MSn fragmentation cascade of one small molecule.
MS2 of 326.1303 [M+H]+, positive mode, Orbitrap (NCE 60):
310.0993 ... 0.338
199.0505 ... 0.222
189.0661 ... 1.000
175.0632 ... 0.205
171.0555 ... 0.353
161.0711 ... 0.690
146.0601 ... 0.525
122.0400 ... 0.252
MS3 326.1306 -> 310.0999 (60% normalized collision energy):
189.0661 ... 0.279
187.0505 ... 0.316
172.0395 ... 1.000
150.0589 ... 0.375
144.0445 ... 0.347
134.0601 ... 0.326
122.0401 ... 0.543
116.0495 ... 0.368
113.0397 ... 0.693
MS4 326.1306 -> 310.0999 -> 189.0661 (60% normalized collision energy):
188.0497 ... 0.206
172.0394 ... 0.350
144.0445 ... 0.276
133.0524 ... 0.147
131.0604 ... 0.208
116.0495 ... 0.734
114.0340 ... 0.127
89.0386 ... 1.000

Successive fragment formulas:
C18H17FN3O2+ -(CH4)-> C17H13FN3O2+
Q: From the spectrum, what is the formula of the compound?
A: C18H16FN3O2
Q: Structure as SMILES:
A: c1ccc(Nc2n[nH]c3c2Cc2cc(OC)c(OC)cc2-3)cc1F
